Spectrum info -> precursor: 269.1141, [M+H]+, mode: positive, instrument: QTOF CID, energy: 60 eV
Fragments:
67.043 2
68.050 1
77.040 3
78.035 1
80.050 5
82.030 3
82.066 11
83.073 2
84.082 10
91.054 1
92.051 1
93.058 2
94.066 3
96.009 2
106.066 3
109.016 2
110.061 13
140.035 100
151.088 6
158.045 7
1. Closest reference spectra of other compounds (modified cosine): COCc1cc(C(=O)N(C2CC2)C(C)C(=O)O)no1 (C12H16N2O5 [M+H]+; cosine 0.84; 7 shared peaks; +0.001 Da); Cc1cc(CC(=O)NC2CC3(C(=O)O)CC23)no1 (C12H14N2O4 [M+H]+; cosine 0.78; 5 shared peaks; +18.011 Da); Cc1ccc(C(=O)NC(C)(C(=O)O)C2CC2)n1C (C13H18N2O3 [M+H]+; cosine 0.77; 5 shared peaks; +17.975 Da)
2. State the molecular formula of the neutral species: C12H16N2O5
3. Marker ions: 84.082 = tetrahydropyridinium (piperidine type)
4. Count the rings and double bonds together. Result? 6
5. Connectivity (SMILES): COCc1cc(C(=O)N2CCCCC2C(=O)O)no1
